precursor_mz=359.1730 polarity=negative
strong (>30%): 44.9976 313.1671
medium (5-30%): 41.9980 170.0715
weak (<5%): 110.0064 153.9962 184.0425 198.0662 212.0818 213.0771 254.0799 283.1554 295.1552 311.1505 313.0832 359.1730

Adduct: [M+HCOO]-. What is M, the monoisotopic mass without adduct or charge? 314.1743. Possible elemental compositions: C10H22N10S (-0.5 ppm), C8H24FN8O2P (+1.3 ppm), C17H22N4O2 (+1.7 ppm), C9H26N6O4S (+3.7 ppm), C16H27ClN2O2 (-4.2 ppm); 14 CHNOPSFCl formulas within 5 ppm. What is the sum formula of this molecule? C17H22N4O2. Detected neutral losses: CH2O2 (formic acid from the adduct) to 313.1671. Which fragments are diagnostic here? 41.9980 = cyanate. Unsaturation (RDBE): 9. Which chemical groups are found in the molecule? amide; alcohol; aniline nitrogen; benzene ring; pyrimidine. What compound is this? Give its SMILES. c1ccc(Nc2ncccn2)cc1C(=O)NC(CO)C(C)CC. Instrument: Orbitrap ID-X. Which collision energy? NCE 15/20/60 merged.
